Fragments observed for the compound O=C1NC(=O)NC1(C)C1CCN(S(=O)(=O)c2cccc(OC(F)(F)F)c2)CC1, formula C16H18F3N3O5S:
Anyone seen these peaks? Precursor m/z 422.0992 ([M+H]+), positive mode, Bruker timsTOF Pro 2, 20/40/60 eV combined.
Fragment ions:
422.100|100; 82.066|31;
334.073|19; 351.099|12;
84.081|10; 108.081|10;
161.021|8
Collision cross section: 186.7
